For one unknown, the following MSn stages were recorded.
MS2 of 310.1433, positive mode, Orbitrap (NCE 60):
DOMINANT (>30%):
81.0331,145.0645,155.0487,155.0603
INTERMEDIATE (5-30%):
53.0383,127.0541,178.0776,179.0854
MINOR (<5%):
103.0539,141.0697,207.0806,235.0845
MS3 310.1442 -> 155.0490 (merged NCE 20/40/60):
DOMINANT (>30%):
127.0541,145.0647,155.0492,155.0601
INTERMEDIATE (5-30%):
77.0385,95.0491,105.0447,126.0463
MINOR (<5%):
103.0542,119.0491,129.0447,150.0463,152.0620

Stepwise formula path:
C19H20NO3+ -(C8H13NO2)-> C11H7O+
{"adduct": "[M+H]+", "formula": "C19H19NO3", "smiles": "COCCN(Cc1ccoc1)C(=O)c1cccc2ccccc12"}
